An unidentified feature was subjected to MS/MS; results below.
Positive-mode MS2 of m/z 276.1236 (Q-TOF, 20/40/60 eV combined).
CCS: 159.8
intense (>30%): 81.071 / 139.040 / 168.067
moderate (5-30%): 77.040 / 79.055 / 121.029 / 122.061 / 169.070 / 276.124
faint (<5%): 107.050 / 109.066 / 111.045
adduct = [M+H]+
formula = C15H17NO4
name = 5-[(1R,3r,5S)-bicyclo[3.1.0]hexane-3-carbonyl]-4H,5H,6H,7H-furo[3,2-c]pyridine-4-carboxylic acid
smiles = O=C(O)C1c2ccoc2CCN1C(=O)C1CC2CC2C1
